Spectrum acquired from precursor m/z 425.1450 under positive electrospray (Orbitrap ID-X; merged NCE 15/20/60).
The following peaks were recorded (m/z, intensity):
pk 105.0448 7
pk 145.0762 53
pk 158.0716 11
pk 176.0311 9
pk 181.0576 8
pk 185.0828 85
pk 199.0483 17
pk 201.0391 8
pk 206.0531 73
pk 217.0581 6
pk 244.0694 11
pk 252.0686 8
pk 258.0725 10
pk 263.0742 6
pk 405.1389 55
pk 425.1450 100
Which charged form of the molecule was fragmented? [M+H]+
Which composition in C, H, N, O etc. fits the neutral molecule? C20H15F3N8
Which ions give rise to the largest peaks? 405.1389 C20H15F2N8+; 199.0483 C9H6F3N2+; 181.0576 C9H7F2N2+
What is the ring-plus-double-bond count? 16
Name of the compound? Bozitinib
What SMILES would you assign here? Cn1cc2cc(C(F)(F)c3nnc4ccc(-c5cnn(C6CC6)c5)nn34)c(F)cc2n1
